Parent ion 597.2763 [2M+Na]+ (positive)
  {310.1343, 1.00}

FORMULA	C16H18FN3O
INSTRUMENT	Bruker timsTOF Pro 2
COLLISION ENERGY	20 eV
CCS	238.9
